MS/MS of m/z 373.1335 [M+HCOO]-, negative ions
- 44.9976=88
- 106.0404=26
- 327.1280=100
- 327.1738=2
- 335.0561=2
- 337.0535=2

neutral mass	328.1358
candidate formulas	C17H20N4OS (-1.5 ppm), C18H26Cl2O (-2.4 ppm), C9H19ClF2N8O (+4.4 ppm); 22 CHNOPSFCl formulas within 5 ppm
formula	C17H20N4OS
precursor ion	C18H21N4O3S-
fragments	327.1280 C17H19N4OS-; 106.0404 C5H4N3-
groups	amide; thiophene; imidazole; pyrazole
smiles	O=C(NCCn1ccn2nccc12)C1(c2cccs2)CCCC1
instrument	Orbitrap ID-X
collision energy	20% (normalized)
